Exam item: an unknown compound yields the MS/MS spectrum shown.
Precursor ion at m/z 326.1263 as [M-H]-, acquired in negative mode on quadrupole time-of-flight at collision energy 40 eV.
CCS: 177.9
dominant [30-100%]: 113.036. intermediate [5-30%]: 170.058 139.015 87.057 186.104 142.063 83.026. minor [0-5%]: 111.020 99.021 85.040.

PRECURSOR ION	C16H16N5O3-
FORMULA	C16H17N5O3
SMILES	CN(Cc1cc(-c2ccccc2)[nH]n1)C(=O)CN1C(=O)CNC1=O
